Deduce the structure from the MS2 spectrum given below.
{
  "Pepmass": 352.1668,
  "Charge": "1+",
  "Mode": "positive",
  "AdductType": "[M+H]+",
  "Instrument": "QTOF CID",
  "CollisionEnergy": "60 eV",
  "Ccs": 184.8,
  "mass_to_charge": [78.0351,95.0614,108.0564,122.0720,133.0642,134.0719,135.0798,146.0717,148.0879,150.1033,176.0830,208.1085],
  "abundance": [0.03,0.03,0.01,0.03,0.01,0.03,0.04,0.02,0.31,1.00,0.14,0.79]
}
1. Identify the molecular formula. C20H21N3O3
2. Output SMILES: c1cc(OC(C)c2nnc3n2CC(C(=O)OC)CC3)cc2ccccc12
3. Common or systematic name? methyl 3-[1-(naphthalen-2-yloxy)ethyl]-5H,6H,7H,8H-[1,2,4]triazolo[4,3-a]pyridine-6-carboxylate
